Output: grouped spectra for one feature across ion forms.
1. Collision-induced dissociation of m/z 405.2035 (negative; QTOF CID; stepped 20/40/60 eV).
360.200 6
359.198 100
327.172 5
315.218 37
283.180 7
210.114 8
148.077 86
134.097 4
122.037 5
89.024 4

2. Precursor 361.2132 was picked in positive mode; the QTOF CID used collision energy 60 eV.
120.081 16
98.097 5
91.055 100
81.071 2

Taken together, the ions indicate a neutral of 360.2053 from 405.2035 as [M+HCOO]-, 360.2059 from 361.2132 as [M+H]+.
Determine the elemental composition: C20H28N2O4. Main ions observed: from the [M+H]+ precursor, 120.081 C8H10N+; 98.097 C6H12N+; 91.055 C7H7+. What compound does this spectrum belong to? methyl 1-[3-(N-benzylacetamido)propanamido]cyclohexane-1-carboxylate. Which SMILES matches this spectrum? c1ccccc1CN(CCC(=O)NC1(C(=O)OC)CCCCC1)C(C)=O.
